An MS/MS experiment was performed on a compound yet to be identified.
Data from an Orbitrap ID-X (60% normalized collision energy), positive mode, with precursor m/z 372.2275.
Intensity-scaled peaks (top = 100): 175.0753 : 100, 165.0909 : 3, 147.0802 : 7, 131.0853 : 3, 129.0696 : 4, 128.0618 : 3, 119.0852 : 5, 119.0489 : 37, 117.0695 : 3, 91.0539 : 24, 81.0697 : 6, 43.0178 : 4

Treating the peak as [M+H]+ leaves a neutral of 372.2275 - 1.0073 = 371.2202 Da.
Formula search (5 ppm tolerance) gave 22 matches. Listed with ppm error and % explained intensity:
C16H30ClN7O +0.5 ppm, 97%
C15H30N7O2P +1.0 ppm, 100%
C21H29N3O3 -1.8 ppm, 100%
C14H26FN9O2 +2.4 ppm, 100%
C14H29N9OS -3.6 ppm, 98%
Candidate C21H29N3O3 preferred (-1.8 ppm, RDBE 9); candidates such as C15H30N7O2P achieve the same coverage only with more heteroatom kinds.
Fragment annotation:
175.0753 C11H11O2+, loss of C10H19N3O
147.0802 C10H11O+, loss of C11H19N3O2
129.0696 C10H9+, loss of C11H21N3O3
119.0852 C9H11+, loss of C12H19N3O3
119.0489 C8H7O+, loss of C13H23N3O2
91.0539 C7H7+, loss of C14H23N3O3; benzyl/tropylium
81.0697 C6H9+, loss of C15H21N3O3
We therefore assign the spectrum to CCN1CCN(C2CCN(C(=O)c3cccc(C4CCOC4)c3)CC2)C1=O, a compound of formula C21H29N3O3.
Can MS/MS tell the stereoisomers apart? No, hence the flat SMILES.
